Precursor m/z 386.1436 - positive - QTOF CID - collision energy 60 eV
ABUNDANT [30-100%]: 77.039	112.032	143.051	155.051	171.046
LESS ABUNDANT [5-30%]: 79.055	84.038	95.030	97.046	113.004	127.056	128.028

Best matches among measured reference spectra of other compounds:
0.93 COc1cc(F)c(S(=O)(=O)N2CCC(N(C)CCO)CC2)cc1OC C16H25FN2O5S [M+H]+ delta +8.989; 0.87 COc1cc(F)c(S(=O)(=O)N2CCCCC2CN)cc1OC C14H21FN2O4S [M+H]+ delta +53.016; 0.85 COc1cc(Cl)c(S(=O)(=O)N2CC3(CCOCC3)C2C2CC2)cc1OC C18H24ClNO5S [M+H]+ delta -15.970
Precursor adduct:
[M+H]+
Formulas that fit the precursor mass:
C18H24FNO5S (+1.0 ppm), C15H29Cl2N3O2S (+1.5 ppm), C20H21FN3O2P (+2.0 ppm), C13H27N3O6S2 (+5.7 ppm), C12H24ClF4N3O4 (-7.3 ppm); 106 CHNOPSFCl formulas within 10 ppm
Neutral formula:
C18H24FNO5S
Can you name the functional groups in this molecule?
methoxy, sulfonamide, benzene ring, aryl fluoride
Inferred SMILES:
COc1cc(F)c(S(=O)(=O)N2CC3(CCOCC3)C2C2CC2)cc1OC
